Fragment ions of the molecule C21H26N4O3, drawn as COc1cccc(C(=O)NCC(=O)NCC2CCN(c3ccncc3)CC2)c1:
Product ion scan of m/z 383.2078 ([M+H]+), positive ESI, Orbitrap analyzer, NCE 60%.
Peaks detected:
77.0384 ... 3 / 79.0540 ... 2 / 92.0255 ... 3 / 95.0490 ... 9 / 105.0445 ... 2 / 107.0490 ... 5 / 107.0602 ... 2 / 125.0596 ... 36 / 135.0440 ... 100 / 175.1233 ... 6 / 192.1496 ... 8 / 218.1292 ... 2
